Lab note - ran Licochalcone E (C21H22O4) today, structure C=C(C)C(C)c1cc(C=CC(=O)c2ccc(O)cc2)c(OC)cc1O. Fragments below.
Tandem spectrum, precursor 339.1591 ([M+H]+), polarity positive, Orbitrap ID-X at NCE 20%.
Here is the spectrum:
[121.0281, 49 (C7H5O2+) / 219.1017, 2 / 245.1174, 7 (C15H17O3+) / 271.0966, 3 (C16H15O4+) / 297.1487, 19 (C19H21O3+) / 339.1592, 100 (C21H23O4+)]
